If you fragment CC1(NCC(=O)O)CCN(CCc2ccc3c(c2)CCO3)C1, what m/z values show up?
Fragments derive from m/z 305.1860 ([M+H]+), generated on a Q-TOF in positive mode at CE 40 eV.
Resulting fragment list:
big peaks, above 30% of base peak: 147.081 [C10H11O+]
mid-size peaks, 5-30%: 91.054 [C7H7+] 107.049 [C7H7O+] 119.086 [C9H11+]
small peaks, below 5%: 128.062 [C10H8+] 129.069 [C10H9+] 132.057 [C9H8O+]
CCS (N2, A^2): 170.7
